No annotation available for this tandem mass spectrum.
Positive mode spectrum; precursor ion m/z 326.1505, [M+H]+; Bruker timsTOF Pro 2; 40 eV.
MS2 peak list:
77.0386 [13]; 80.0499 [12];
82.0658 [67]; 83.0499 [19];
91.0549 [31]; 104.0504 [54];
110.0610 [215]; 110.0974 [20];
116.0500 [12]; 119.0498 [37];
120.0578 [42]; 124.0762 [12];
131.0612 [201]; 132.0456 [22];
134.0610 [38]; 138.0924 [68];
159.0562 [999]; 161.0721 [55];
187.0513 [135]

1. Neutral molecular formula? C18H19N3O3
2. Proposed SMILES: CCc1noc(CC)c1Cc1nc(-c2ccc3c(c2)CCO3)no1
